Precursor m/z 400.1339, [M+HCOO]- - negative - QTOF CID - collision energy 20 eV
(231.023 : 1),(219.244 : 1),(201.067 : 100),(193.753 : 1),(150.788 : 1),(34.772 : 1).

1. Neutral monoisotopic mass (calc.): 355.1354
2. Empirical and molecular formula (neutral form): C19H21N3O2S
3. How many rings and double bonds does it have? 11
4. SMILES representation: Cc1nc(CC2CC2)sc1C(=O)N1Cc2ccccc2CC1C(N)=O
